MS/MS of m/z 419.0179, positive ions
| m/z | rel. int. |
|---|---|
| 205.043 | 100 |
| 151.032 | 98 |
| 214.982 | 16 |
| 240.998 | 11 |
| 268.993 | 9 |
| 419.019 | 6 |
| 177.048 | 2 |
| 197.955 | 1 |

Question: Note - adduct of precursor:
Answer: [M+H]+
Question: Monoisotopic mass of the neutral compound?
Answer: 418.0099
Question: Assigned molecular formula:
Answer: C17H15BrN4O2S
Question: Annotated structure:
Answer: Brc1ccc(O)c(C=NNC(=O)C(C)Sc2nc3ccccc3[nH]2)c1
Question: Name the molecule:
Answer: KH7
Question: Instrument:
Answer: Orbitrap ID-X
Question: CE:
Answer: NCE 20
